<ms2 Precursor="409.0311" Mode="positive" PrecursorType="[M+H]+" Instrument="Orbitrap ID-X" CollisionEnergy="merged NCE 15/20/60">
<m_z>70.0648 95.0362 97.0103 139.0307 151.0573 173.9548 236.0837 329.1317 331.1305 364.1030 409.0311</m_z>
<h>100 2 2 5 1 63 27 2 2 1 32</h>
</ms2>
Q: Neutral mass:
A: 408.0240
Q: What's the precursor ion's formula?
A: C18H19BrClN2O2+
Q: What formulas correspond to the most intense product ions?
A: 236.0837 C13H15ClNO+, 173.9548 C5H5BrNO+, 139.0307 C8H8Cl+, 70.0648 C4H8N+
Q: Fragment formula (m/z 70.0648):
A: C4H8N+
Q: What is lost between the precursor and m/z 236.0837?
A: C5H4BrNO
Q: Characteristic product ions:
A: 70.0648 = pyrrolinium (proline/pyrrolidine immonium)
Q: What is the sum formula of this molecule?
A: C18H18BrClN2O2
Q: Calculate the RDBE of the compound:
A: 10
Q: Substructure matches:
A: amide; benzene ring; pyridine; pyrrolidine; aryl chloride; aryl bromide
Q: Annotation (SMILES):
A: O=C(CCc1cccc(Cl)c1)N1CCC(Oc2ccncc2Br)C1
